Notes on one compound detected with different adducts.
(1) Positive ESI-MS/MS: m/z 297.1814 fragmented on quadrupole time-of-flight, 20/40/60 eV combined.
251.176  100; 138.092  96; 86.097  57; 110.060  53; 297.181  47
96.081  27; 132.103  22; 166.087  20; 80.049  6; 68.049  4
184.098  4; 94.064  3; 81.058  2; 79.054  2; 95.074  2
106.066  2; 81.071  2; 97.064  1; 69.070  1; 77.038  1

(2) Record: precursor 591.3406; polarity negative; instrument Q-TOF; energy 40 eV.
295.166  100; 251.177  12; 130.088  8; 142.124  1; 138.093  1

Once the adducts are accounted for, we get 296.1741 from 297.1814 as [M+H]+; 296.1739 from 591.3406 as [2M-H]-.
Formula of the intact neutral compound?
C15H24N2O4
Main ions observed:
from the [2M-H]- precursor, 295.166 C15H23N2O4-, 251.177 C14H23N2O2-, 130.088 C6H12NO2-
Enter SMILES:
CCC(C)C(NC(=O)C(C)Cc1c(C)noc1C)C(=O)O
